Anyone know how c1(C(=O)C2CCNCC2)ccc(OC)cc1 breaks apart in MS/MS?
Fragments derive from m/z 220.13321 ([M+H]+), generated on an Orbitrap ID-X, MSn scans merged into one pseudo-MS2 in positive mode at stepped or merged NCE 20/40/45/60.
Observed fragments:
56.04931 4
80.04926 17
84.08059 9
91.05399 3
94.06495 6
112.07564 8
121.06462 10
135.04387 16
135.08024 6
147.08025 3
158.07245 9
159.08041 4
173.09619 6
202.12285 16
203.10680 4
220.13351 100
